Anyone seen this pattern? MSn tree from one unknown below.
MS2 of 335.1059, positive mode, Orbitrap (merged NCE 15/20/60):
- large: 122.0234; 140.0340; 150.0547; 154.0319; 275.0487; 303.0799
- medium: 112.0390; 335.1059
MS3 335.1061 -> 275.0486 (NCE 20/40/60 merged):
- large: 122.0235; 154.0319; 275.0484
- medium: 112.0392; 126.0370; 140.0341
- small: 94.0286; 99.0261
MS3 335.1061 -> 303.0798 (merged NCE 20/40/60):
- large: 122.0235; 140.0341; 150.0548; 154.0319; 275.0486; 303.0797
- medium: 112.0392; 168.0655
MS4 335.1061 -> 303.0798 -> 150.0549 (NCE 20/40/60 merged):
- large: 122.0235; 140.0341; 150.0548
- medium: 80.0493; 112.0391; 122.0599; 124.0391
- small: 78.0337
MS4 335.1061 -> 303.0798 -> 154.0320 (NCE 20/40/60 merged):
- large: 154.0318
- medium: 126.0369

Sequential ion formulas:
C16H19N2O4S+ -(C3H8O)-> C13H11N2O3S+
C16H19N2O4S+ -(CH4O)-> C15H15N2O3S+ -(C7H7NOS)-> C8H8NO2+
C16H19N2O4S+ -(CH4O)-> C15H15N2O3S+ -(C8H7NO2)-> C7H8NOS+
adduct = [M+H]+
formula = C16H18N2O4S
smiles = CCOc1ncccc1C(=O)Nc1sc(C)c(C)c1C(=O)OC
